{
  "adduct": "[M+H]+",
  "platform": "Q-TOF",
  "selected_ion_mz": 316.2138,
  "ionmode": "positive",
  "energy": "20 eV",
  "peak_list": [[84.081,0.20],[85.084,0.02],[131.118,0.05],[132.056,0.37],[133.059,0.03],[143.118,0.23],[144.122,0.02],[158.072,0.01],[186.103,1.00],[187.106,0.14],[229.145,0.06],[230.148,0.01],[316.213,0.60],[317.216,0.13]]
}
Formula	C17H25N5O
Smiles	CC(C)NC(=O)CN(C)C1CCN(c2ccc(C#N)cn2)CC1
Name	2-{[1-(5-cyanopyridin-2-yl)piperidin-4-yl](methyl)amino}-N-(propan-2-yl)acetamide
